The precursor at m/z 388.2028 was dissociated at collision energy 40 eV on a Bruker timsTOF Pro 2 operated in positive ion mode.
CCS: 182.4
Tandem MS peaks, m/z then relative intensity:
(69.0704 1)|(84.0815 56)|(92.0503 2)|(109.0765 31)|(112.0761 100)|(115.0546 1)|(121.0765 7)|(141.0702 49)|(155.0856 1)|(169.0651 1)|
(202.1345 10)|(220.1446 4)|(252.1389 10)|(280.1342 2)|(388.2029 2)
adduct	[M+H]+
neutral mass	387.1947
precursor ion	C24H26N3O2+
fragments	252.1389 C17H18NO+, 220.1446 C12H18N3O+, 202.1345 C12H16N3+, 141.0702 C11H9+, 121.0765 C7H9N2+, 112.0761 C6H10NO+, 109.0765 C6H9N2+, 84.0815 C5H10N+
diagnostic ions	84.0815 = tetrahydropyridinium (piperidine type)
formula	C24H25N3O2
rdbe	14
groups	amide; benzene ring; pyridine; piperidine
smiles	Cc1cccc(NC(=O)C2CCCN(C(=O)Cc3cccc4ccccc34)C2)n1
name	N-(6-methylpyridin-2-yl)-1-[2-(naphthalen-1-yl)acetyl]piperidine-3-carboxamide
